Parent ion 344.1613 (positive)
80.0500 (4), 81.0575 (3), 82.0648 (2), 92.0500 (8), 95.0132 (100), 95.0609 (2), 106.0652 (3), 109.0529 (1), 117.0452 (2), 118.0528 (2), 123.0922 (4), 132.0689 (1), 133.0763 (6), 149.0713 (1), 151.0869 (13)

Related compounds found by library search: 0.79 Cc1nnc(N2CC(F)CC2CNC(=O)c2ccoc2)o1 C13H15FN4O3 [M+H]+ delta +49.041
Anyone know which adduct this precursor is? [M+H]+
If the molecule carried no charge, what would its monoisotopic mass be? 343.1532
Formula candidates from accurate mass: C11H27ClN5O3P (+0.1 ppm), C18H21N3O4 (+2.4 ppm), C16H26NO5P (-2.4 ppm), C16H26FN3S2 (-3.5 ppm), C15H22F5NO2 (-8.9 ppm); 50 CHNOPSFCl formulas within 10 ppm
So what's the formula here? C18H21N3O4
Peak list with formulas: 151.0869 C8H11N2O+; 133.0763 C8H9N2+; 95.0132 C5H3O2+; 92.0500 C6H6N+; 80.0500 C5H6N+
Which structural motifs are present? amide; pyridine; furan
2D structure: Cc1ccc2c(n1)OCCN2C(=O)C(NC(=O)c1ccco1)C(C)C
What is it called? N-(3-methyl-1-{6-methyl-1H,2H,3H-pyrido[2,3-b][1,4]oxazin-1-yl}-1-oxobutan-2-yl)furan-2-carboxamide
MS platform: Bruker timsTOF Pro 2
CE: 60 eV
CCS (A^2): 182.9
